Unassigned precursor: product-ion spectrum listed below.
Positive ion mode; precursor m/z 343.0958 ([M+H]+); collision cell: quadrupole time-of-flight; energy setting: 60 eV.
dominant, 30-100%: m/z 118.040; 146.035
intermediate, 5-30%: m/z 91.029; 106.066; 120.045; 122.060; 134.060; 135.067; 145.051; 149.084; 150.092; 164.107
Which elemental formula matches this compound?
C17H15ClN4O2
Report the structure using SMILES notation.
O=C(c1cn2cccnc2n1)N1CCOC(c2ccccc2Cl)C1
